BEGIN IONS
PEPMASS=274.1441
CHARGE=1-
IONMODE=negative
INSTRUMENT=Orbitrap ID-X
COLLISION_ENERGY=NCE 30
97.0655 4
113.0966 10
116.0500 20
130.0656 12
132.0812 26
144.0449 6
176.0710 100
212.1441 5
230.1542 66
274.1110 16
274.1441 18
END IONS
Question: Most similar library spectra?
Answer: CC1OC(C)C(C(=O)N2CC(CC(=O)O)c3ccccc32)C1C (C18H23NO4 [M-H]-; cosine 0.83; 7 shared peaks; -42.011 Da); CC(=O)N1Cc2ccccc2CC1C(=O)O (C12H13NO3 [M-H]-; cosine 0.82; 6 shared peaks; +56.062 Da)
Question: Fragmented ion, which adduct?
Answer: [M-H]-
Question: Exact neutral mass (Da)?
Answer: 275.1521
Question: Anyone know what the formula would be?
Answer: C16H21NO3
Question: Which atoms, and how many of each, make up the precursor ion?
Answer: C16H20NO3-
Question: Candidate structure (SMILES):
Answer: CC(C)(C)CC(=O)N1CC(CC(=O)O)c2ccccc21
